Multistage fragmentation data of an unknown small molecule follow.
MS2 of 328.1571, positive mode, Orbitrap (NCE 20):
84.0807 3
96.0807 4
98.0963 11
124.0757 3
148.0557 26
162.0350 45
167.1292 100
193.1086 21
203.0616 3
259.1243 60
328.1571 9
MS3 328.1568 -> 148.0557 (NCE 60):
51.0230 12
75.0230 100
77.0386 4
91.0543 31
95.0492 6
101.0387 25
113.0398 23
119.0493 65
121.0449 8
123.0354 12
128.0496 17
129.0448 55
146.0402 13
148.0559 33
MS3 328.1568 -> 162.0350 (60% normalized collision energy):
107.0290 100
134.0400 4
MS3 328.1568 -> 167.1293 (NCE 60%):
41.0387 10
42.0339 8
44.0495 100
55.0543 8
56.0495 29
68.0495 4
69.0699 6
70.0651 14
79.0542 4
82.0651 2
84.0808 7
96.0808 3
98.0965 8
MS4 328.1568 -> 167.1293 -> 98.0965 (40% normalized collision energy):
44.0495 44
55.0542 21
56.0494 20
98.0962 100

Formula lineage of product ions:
C17H19FN5O+ -(C8H14N4)-> C9H5FNO+
C17H19FN5O+ -(C9H4FNO)-> C8H15N4+ -(C2H3N3)-> C6H12N+
{"adduct": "[M+H]+", "formula": "C17H18FN5O", "smiles": "O=C(c1cc2cc(F)ccc2[nH]1)N1CCCC(Cn2ccnn2)C1"}
